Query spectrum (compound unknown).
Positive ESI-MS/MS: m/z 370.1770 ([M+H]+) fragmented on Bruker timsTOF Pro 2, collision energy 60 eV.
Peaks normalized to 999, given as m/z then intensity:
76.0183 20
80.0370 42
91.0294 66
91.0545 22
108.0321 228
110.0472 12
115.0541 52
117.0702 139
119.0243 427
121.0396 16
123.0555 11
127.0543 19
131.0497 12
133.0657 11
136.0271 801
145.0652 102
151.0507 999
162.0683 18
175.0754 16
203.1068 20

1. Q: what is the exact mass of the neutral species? 369.1689
2. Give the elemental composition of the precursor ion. C20H24N3O4+
3. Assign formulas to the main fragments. 151.0507 C7H7N2O2+, 136.0271 C6H4N2O2+, 119.0243 C6H3N2O+
4. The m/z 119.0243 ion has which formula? C6H3N2O+
5. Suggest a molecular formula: C20H23N3O4
6. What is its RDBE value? 11
7. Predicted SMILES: COc1ccc(NC(=O)N2CCCC2c2ccc3c(c2)OCCCO3)cn1
8. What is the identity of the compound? 2-(3,4-dihydro-2H-1,5-benzodioxepin-7-yl)-N-(6-methoxypyridin-3-yl)pyrrolidine-1-carboxamide
